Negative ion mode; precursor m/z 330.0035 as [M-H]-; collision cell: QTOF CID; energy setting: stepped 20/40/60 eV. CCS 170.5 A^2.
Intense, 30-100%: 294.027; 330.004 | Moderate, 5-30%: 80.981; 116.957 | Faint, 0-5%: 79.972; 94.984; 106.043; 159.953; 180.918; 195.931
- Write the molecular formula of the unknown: C13H14ClNO3S2
- SMILES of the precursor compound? COc1ccccc1CCNS(=O)(=O)c1ccc(Cl)s1
